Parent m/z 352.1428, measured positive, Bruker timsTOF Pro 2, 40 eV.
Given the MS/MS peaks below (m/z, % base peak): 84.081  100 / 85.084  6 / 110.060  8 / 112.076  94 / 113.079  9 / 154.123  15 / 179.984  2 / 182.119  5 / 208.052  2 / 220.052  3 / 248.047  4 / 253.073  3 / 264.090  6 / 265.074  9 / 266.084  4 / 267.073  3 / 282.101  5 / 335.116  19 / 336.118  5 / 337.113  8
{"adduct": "[M+H]+", "neutral_mass": "351.1350", "precursor_ion": "C17H23ClN3O3+", "neutral_losses": "H3N (ammonia) to 335.116", "diagnostic_ions": "84.081 = tetrahydropyridinium (piperidine type)", "formula": "C17H22ClN3O3", "rdbe": "8", "groups": "amide, benzene ring, piperidine, aryl chloride", "smiles": "N(C(=O)C1CCCN(C(=O)C(C)C)C1)c1ccc(Cl)c(C(N)=O)c1", "name": "N-(3-carbamoyl-4-chlorophenyl)-1-(2-methylpropanoyl)piperidine-3-carboxamide"}
